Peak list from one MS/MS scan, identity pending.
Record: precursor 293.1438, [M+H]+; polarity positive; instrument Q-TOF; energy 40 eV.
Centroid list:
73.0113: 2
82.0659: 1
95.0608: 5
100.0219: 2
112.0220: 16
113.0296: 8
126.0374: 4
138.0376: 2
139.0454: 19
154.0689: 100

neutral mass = 292.1358
precursor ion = C14H21N4OS+
fragments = 154.0689 C8H12NS+; 139.0454 C7H9NS+; 126.0374 C6H8NS+; 95.0608 C5H7N2+
formula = C14H20N4OS
smiles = CCC(C)(NC(=O)C(C)n1cccn1)c1nc(C)cs1
name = N-[2-(4-methyl-1,3-thiazol-2-yl)butan-2-yl]-2-(1H-pyrazol-1-yl)propanamide
